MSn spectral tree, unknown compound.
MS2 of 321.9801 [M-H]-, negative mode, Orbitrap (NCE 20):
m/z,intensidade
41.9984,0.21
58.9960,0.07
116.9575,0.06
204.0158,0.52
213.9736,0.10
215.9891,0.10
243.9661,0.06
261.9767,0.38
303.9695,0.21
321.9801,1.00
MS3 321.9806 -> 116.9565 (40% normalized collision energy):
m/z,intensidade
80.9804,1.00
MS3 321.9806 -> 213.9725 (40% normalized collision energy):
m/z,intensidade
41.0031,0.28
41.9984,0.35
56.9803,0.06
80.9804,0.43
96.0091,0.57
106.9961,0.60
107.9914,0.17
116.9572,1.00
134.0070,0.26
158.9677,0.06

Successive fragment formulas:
C11H13ClNO2S3- -(C7H11NO2S2)-> C4H2ClS-
C11H13ClNO2S3- -(C3H8S2)-> C8H5ClNO2S-
formula	C11H14ClNO2S3
smiles	OC1(CNC(=O)c2ccc(Cl)s2)CSCCSC1
name	5-Chloro-N-[(6-hydroxy-1,4-dithiepan-6-yl)methyl]thiophene-2-carboxamide
